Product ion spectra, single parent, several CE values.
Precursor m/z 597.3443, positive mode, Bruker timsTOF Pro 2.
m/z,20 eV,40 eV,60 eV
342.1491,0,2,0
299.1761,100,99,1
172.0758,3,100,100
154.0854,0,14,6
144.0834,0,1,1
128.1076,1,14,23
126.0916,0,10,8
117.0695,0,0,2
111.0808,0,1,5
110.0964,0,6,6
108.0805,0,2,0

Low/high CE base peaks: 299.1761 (C18H23N2O2+) / 172.0758 (C11H10NO+).
Q: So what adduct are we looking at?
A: [2M+H]+
Q: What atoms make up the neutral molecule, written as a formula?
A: C18H22N2O2
Q: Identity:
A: 2-[(3aR,7aR)-octahydrofuro[3,2-b]pyridine-4-carbonyl]-4,5-dimethyl-1H-indole
Q: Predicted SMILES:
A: Cc1ccc2[nH]c(C(=O)N3CCCC4OCCC43)cc2c1C
